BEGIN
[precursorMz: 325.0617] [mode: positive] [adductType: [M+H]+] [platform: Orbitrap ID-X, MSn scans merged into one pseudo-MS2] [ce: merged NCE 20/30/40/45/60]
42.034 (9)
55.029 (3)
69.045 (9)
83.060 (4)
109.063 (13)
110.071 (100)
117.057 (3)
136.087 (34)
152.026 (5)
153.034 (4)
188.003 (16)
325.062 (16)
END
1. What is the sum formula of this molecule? C14H14Cl2N4O
2. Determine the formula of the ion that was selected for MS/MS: C14H15Cl2N4O+
3. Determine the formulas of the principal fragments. 188.003 C8H8Cl2N+; 136.087 C7H10N3+; 110.071 C5H8N3+; 109.063 C5H7N3+; 69.045 C3H5N2+
4. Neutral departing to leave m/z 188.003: C6H7N3O
5. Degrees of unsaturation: 9
6. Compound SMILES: C1CN(C(C)C(=O)Nc2cc(Cl)ccc2Cl)c2nccn21
